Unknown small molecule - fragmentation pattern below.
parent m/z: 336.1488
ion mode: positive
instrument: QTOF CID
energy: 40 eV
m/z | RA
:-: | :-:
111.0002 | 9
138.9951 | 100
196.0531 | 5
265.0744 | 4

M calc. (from [M+H]+): 336.1488 - 1.0073 = 335.1415 Da
Candidates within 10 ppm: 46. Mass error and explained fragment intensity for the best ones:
C15H21N5O2S -0.2 ppm, 100%
C10H22ClN9S +2.3 ppm, 100%
C12H19F2N5O4 +3.0 ppm, 100%
C17H22ClN3O2 +4.4 ppm, 100%
C12H23Cl2N7 +6.9 ppm, 100%
Fragment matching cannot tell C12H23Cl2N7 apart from C17H22ClN3O2; the correct formula is C17H22ClN3O2 (+4.4 ppm, RDBE 8).
Candidate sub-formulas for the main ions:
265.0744 C13H14ClN2O2+, loss of C4H9N
196.0531 C10H11ClNO+, loss of C7H12N2O
138.9951 C7H4ClO+, loss of C10H19N3O
111.0002 C6H4Cl+, loss of C11H19N3O2
Assigned: 4-(4-chlorobenzoyl)-N-(2-methylprop-2-en-1-yl)-1,4-diazepane-1-carboxamide / C17H22ClN3O2 / C=C(C)CNC(=O)N1CCCN(C(=O)c2ccc(Cl)cc2)CC1
